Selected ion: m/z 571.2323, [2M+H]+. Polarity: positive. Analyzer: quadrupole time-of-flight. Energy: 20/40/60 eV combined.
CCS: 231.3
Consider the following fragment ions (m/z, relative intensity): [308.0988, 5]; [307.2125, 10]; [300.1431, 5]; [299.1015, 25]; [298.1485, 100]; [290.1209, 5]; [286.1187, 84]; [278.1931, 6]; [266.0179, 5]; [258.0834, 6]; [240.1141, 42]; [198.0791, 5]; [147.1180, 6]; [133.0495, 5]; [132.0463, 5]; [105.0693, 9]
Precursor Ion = C30H31N6O6+
Formula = C15H15N3O3
Rdbe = 10
Smiles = O=C(O)Cc1cccc(NC(=O)c2cnn(C3CC3)c2)c1
Name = 2-[3-(1-cyclopropyl-1H-pyrazole-4-amido)phenyl]acetic acid
